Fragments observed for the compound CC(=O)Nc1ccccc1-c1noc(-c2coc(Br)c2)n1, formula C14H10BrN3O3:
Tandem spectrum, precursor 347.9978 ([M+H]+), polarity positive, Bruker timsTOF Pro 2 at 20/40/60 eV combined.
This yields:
**Abundant, over 30%** 158.072 [C9H8N3+] 118.053 [C7H6N2+] 172.924
**Less abundant, 5 to 30%** 347.998 [C14H11BrN3O3+] 131.061 90.035 [C6H4N+] 116.934 [C3H2Br+] 91.042 [C6H5N+]
Ion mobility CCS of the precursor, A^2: 171.5
